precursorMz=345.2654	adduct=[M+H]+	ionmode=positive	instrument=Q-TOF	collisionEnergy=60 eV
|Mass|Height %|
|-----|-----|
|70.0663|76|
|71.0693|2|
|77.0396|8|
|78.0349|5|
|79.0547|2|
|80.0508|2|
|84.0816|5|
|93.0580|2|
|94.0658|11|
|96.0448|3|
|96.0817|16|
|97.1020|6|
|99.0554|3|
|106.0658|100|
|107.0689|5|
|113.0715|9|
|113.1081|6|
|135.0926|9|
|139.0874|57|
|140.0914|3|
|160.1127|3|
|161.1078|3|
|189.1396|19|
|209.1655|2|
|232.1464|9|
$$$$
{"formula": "C20H32N4O", "smiles": "O=C(NC1CCCCCC1)NC1CCN(CCc2ccncc2)CC1"}
